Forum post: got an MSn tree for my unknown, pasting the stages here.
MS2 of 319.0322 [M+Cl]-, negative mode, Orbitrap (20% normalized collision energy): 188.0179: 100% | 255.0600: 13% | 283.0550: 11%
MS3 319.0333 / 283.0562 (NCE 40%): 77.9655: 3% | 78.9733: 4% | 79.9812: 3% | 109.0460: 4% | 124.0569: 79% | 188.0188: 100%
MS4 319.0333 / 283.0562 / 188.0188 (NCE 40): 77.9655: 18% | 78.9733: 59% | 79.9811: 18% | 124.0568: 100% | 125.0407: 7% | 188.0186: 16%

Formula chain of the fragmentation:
C12H13ClFN2O3S-, minus ClH gives C12H12FN2O3S-, minus C5H5NO gives C7H7FNO2S-
{"formula": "C12H13FN2O3S", "smiles": "Cc1c(F)cccc1S(=O)(=O)NCCc1cnoc1"}
